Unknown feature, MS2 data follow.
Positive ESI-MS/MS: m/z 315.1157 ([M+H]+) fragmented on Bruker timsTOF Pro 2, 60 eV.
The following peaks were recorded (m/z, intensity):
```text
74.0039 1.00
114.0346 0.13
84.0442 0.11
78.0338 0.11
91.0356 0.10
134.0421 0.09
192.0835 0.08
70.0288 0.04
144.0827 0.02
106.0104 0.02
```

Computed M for [M+H]+: 315.1157 - 1.0073 = 314.1084
Elemental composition C14H16F2N2O4 (+1.9 ppm, RDBE 7), picked from 53 formulas within 10 ppm.
Fragment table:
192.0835 C8H12F2NO2+, loss of C6H5NO2
134.0421 C5H6F2NO+, loss of C9H11NO3
114.0346 C5H5FNO+, loss of C9H12FNO3
91.0356 C4H5F2+, loss of C10H12N2O4
84.0442 C4H6NO+, loss of C10H11F2NO3
78.0338 C5H4N+, loss of C9H13F2NO4
70.0288 C3H4NO+, loss of C11H13F2NO3
Interpreted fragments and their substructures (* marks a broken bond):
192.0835 *C(=O)N1CC(C)OC(C)(C(F)F)C1
91.0356 *CC(*)(C)C(F)F
78.0338 *c1ccc(*)nc1
Compound: 5-[2-(difluoromethyl)-2,6-dimethylmorpholine-4-carbonyl]pyridine-2-carboxylic acid. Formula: C14H16F2N2O4. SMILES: C(F)(F)C1(C)CN(C(=O)c2ccc(C(=O)O)nc2)CC(C)O1.
